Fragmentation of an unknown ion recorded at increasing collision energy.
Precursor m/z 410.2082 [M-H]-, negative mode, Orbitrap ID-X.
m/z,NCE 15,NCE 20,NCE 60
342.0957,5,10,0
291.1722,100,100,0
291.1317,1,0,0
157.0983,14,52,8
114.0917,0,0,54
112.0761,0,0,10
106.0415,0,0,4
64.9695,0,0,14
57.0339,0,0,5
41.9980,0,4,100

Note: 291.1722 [C16H23N2O3-] is the top peak at low CE, replaced by 41.9980 [CNO-] once the energy is high.
{"fragments": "291.1722 C16H23N2O3-, 157.0983 C7H13N2O2-, 114.0917 C6H12NO-, 41.9980 CNO-", "formula": "C23H29N3O4", "smiles": "COc1ccc(CCNC(=O)NC2CCCC(OC(=O)Nc3ccccc3)C2)cc1"}
